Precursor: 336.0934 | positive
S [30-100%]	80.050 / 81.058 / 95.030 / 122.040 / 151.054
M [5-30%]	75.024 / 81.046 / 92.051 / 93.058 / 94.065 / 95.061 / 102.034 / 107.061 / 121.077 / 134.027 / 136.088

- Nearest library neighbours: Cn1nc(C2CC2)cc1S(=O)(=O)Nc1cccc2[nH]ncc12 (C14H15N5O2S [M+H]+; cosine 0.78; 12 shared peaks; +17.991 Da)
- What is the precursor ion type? [M+H]+
- Neutral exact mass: 335.0852
- Formula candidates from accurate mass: C14H14FN5O2S (+2.7 ppm), C13H19ClFN3O2S (-2.8 ppm), C15H23Cl2NOS (-4.8 ppm), C11H16Cl2FN7 (+9.8 ppm); 81 CHNOPSFCl formulas within 10 ppm
- From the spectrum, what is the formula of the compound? C14H14FN5O2S
- Which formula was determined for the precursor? C14H15FN5O2S+
- Substructure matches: sulfonamide, benzene ring, pyrazole, aryl fluoride
- Annotation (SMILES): Cn1nc(C2CC2)cc1S(=O)(=O)Nc1n[nH]c2cccc(F)c12
- Instrument: Bruker timsTOF Pro 2
- Which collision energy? 60 eV
- Collision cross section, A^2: 176.2
